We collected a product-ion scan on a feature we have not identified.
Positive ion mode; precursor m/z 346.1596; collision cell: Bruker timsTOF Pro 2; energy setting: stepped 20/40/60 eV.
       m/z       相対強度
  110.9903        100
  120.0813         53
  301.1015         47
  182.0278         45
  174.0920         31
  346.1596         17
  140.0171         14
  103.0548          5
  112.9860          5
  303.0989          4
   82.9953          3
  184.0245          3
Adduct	[M+H]+
Neutral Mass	345.1511
Precursor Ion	C18H24N3O2S+
Fragments	301.1015 C16H17N2O2S+, 120.0813 C8H10N+, 110.9903 C5H3OS+
Neutral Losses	C2H7N (dimethylamine or ethylamine) to 301.1015
Formula	C18H23N3O2S
Rdbe	9
Groups	amide, tertiary amine, benzene ring, thiophene
Smiles	c1cccc(C(CNC(=O)CCNC(=O)c2ccsc2)N(C)C)c1
